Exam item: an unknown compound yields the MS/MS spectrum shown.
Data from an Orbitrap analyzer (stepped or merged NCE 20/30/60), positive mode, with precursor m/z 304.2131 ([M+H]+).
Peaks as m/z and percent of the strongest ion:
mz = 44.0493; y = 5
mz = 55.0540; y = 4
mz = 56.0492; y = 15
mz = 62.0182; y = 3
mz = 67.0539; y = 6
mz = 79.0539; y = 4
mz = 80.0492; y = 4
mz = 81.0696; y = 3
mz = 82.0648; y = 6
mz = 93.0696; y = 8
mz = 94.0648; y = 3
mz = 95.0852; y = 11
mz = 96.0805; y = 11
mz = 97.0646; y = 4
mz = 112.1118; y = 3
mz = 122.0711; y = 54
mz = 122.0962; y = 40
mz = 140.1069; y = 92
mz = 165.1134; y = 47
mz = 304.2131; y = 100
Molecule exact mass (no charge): 303.2059
Identify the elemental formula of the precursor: C16H26N5O+
Which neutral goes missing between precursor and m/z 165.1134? C8H13NO
Molecular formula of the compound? C16H25N5O
Structure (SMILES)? O=C(CCC1CCNCC1)N1CCN(c2cnccn2)CC1
